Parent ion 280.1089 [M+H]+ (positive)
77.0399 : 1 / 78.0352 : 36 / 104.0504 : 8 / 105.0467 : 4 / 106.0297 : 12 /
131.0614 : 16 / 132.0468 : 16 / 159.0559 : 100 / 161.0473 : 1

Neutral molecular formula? C16H13N3O2
Give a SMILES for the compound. COc1ccc(NC(=O)c2cccnc2)c2cccnc12
Which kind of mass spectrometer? Bruker timsTOF Pro 2
Collision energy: 60 eV
CCS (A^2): 166.7
